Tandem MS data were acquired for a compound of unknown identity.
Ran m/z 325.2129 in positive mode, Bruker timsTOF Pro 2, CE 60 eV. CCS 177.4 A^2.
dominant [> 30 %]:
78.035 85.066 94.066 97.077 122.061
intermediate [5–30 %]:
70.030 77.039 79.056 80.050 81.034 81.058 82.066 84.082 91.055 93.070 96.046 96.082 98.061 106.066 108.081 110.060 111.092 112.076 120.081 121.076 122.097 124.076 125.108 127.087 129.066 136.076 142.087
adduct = [M+H]+
formula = C17H28N2O4
smiles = COC(C(=O)N1CCN(C(=O)C(OC)C2CC2)C(C)C1)C1CC1
